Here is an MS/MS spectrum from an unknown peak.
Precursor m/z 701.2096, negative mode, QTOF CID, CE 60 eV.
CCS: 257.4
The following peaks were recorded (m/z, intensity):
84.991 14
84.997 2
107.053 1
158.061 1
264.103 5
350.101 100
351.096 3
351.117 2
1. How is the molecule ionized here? [2M-H]-
2. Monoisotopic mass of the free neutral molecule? 351.1082
3. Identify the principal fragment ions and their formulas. 350.101 C18H15F3NO3-; 264.103 C17H14NO2-; 84.991 CF3O-
4. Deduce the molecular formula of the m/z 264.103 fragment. C17H14NO2-
5. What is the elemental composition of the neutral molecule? C18H16F3NO3
6. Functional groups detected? amide; phenol; benzene ring; trifluoromethyl
7. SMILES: O=C(Cc1ccc(O)cc1)NC1(c2cccc(OC(F)(F)F)c2)CC1
